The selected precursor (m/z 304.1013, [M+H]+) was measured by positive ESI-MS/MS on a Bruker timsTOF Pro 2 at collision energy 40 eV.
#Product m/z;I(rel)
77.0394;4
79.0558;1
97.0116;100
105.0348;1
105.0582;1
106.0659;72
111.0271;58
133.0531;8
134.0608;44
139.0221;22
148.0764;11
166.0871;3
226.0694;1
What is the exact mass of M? 303.0929
Possible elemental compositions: C11H20F3NOS2 (+0.6 ppm), C16H17NO3S (+3.7 ppm), C10H19F2NO5S (-3.9 ppm), C10H20Cl2FN3O2 (+7.8 ppm); 43 CHNOPSFCl formulas within 10 ppm
Write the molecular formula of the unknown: C16H17NO3S
Fragment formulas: 148.0764 C9H10NO+, 139.0221 C7H7OS+, 134.0608 C8H8NO+, 133.0531 C8H7NO+, 111.0271 C6H7S+, 106.0659 C7H8N+, 97.0116 C5H5S+, 77.0394 C6H5+
Give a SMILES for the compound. COC(=O)Cc1ccccc1NC(=O)CCc1ccsc1
Record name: methyl 2-{2-[3-(thiophen-3-yl)propanamido]phenyl}acetate
